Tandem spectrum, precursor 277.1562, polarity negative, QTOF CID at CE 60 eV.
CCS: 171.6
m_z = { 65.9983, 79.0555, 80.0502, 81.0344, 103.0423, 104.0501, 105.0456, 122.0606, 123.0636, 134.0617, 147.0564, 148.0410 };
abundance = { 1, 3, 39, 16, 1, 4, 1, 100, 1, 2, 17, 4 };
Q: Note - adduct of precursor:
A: [M-H]-
Q: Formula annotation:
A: C15H22N2O3
Q: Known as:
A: N-(2-cyclopentyl-2-hydroxyethyl)-4,6-dimethyl-2-oxo-1,2-dihydropyridine-3-carboxamide
Q: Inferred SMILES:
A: Cc1cc(C)c(C(=O)NCC(O)C2CCCC2)c(=O)[nH]1
